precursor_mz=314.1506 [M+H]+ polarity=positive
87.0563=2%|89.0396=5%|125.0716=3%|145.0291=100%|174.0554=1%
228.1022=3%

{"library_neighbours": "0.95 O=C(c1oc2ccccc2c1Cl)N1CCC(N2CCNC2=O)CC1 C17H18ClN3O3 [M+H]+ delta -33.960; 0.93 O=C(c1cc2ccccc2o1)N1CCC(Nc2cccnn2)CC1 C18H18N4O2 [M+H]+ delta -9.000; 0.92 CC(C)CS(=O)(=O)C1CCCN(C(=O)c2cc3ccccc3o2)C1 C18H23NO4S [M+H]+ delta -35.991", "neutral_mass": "313.1426", "formula": "C17H19N3O3", "groups": "amide; urea; benzene ring; piperidine; furan", "smiles": "O=C(c1cc2ccccc2o1)N1CCC(N2CCNC2=O)CC1", "instrument": "Bruker timsTOF Pro 2", "collision_energy": "40 eV", "ccs": "171.8"}
